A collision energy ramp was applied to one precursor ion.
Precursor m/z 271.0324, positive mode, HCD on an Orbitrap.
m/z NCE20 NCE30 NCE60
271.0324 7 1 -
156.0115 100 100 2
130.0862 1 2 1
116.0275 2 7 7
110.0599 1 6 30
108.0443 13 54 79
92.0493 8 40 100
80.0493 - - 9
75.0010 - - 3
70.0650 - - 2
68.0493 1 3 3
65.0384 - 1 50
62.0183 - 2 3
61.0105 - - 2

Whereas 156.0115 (C6H6NO2S+) is the most intense fragment under gentle conditions, 92.0493 (C6H6N+) prevails under harsh ones.
Ion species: [M+H]+. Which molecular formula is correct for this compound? C9H10N4O2S2. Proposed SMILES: Cc1nnc(NS(=O)(=O)c2ccc(N)cc2)s1. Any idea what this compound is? sulfamethizole.
